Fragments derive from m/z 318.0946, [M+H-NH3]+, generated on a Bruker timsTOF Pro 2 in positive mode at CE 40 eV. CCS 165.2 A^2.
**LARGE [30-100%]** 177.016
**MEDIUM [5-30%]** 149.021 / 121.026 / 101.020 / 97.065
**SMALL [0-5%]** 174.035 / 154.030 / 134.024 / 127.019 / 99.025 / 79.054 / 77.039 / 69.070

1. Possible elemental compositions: C14H17F3N2O4 (-0.5 ppm), C19H20ClFO2 (+0.9 ppm), C10H22O12 (+8.2 ppm); 75 CHNOPSFCl formulas within 10 ppm
2. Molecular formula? C14H17F3N2O4
3. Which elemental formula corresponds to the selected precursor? C14H15F3NO4+
4. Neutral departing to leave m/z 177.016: C7H11NO2
5. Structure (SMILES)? Cc1cc(C(=O)NCC2(C(N)=O)CCOCC2)c(C(F)(F)F)o1
